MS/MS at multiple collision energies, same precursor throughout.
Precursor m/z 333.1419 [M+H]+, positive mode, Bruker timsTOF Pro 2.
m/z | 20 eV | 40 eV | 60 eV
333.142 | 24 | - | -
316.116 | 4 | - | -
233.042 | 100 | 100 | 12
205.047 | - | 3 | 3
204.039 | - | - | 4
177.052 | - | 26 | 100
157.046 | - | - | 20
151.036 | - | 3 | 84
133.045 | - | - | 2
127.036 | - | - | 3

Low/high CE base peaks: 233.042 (C13H7F2O2+) / 177.052 (C11H7F2+).
Major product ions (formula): 233.042 C13H7F2O2+; 177.052 C11H7F2+
Anyone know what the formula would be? C18H18F2N2O2
Propose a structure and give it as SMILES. N1(C(=O)c2ccc(Oc3ccc(F)cc3F)cc2)CCC(N)CC1
